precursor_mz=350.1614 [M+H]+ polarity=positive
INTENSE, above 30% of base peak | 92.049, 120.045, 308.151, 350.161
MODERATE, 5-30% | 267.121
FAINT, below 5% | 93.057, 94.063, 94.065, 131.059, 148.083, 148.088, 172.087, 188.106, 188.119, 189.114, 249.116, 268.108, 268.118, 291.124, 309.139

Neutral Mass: 349.1539
Formula: C19H19N5O2
Smiles: CC(=O)Nc1cc(C)nn1-c1ccc(NC(=O)c2cccnc2C)cc1
Instrument: Bruker timsTOF Pro 2
Collision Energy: 20/40/60 eV combined
Ccs: 192.1
